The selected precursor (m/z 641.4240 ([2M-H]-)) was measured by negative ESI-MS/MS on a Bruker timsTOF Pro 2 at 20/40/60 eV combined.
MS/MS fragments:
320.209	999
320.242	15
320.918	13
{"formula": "C16H27N5O2", "fragments": "320.209 C16H26N5O2-"}
